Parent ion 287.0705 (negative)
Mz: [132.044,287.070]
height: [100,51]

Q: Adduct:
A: [M-H]-
Q: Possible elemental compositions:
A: C14H13ClN4O (0.0 ppm), C9H18FO7P (+1.2 ppm), C12H12N6OS (-5.4 ppm), C9H19ClFN2O3P (-9.7 ppm); 50 CHNOPSFCl formulas within 10 ppm
Q: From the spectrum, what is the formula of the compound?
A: C14H13ClN4O
Q: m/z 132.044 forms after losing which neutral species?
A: C6H6ClN3
Q: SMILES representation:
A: COc1cc(CNc2cnc3[nH]ncc3c2)ccc1Cl
Q: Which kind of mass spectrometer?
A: Bruker timsTOF Pro 2
Q: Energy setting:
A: 20 eV
Q: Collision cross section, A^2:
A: 165.8
